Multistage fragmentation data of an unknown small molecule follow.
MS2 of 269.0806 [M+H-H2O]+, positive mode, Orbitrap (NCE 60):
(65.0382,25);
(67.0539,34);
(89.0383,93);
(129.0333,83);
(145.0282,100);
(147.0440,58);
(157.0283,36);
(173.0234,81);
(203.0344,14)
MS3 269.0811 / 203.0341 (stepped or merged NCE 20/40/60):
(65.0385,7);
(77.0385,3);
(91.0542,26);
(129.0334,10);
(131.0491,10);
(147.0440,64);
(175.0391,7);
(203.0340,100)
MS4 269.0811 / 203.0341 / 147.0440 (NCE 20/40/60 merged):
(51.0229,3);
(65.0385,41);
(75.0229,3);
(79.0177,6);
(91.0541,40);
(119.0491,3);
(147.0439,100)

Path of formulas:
C16H13O4+, minus C5H6 gives C11H7O4+, minus C2O2 gives C9H7O2+
Formula: C16H14O5
Np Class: Shikimates and Phenylpropanoids; Coumarins; Furocoumarins
Smiles: O1C(COc2c3occc3cc3ccc(=O)oc23)C1(C)C
Name: Heraclenin
Reported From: Prangos uloptera, Ammi majus and others
